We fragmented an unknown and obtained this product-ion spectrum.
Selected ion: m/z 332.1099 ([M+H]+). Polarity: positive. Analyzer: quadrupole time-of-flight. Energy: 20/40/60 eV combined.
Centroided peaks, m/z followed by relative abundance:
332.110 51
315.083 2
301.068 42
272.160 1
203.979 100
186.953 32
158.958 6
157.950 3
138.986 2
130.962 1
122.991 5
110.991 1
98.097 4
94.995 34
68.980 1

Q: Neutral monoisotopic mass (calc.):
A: 331.1024
Q: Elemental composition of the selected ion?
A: C13H22N3O3S2+
Q: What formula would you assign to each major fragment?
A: 301.068 C12H17N2O3S2+, 203.979 C6H6NO3S2+, 186.953 C6H3O3S2+, 158.958 C5H3O2S2+, 122.991 C6H3OS+, 98.097 C6H12N+, 94.995 C5H3S+
Q: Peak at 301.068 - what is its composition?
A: C12H17N2O3S2+
Q: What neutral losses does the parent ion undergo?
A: CH5N (methylamine) to 301.068
Q: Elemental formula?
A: C13H21N3O3S2
Q: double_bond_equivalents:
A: 5
Q: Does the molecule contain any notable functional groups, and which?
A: amide; secondary amine; sulfonamide; piperidine; thiophene
Q: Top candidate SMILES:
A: CNCC1CCN(C(=O)c2cc(S(N)(=O)=O)c(C)s2)CC1
